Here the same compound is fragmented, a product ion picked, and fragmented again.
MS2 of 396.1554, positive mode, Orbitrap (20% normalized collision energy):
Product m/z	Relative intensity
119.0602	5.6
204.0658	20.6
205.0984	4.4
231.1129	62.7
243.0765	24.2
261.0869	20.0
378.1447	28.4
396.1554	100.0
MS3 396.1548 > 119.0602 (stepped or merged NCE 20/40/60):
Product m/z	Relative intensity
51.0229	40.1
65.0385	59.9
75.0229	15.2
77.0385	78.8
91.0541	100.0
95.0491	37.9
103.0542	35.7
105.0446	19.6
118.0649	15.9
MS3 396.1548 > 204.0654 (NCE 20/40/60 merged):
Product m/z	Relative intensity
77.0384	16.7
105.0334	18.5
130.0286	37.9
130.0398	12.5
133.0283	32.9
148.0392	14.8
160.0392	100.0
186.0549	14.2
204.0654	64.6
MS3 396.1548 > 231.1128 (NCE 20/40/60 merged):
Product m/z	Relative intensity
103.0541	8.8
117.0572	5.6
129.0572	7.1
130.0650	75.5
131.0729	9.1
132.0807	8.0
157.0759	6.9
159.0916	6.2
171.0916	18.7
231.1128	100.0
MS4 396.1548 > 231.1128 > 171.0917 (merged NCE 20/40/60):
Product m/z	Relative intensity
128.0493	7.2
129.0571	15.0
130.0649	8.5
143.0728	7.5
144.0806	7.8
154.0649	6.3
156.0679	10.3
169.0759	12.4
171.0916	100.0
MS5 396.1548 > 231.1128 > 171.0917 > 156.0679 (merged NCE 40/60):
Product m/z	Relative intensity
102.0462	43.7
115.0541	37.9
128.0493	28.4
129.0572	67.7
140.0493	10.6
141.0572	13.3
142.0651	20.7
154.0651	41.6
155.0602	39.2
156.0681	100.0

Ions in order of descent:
C21H22N3O5+ -(C14H15NO5)-> C7H7N2+
C21H22N3O5+ -(C10H12N2O2)-> C11H10NO3+
C21H22N3O5+ -(C8H7NO3)-> C13H15N2O2+ -(C2H4O2)-> C11H11N2+ -(CH3)-> C10H8N2+
Adduct:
[M+H]+
Give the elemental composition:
C21H21N3O5
2D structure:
O=C1c2ccccc2C(=O)N1CC(O)CNc1ccc(N2CCOCC2=O)cc1
